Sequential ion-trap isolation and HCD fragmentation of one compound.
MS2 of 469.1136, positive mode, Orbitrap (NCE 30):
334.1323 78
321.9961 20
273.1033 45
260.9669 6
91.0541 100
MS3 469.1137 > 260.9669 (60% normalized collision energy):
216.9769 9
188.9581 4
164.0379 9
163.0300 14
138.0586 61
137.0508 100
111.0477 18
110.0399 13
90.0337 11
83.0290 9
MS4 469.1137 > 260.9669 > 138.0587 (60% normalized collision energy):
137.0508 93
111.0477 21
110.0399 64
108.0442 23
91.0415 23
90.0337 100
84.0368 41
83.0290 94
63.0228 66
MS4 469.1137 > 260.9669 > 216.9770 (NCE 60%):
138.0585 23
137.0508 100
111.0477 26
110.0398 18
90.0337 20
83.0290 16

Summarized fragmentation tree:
C21H27BrFN2O4+ -(C13H20O2)-> C8H7BrFN2O2+ -(CO2)-> C7H7BrFN2+
Q: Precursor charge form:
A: [M+H]+
Q: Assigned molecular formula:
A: C21H26BrFN2O4
Q: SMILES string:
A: CC(C)(C)OC(=O)Nc1cc(Br)c(NCC(O)COCc2ccccc2)cc1F
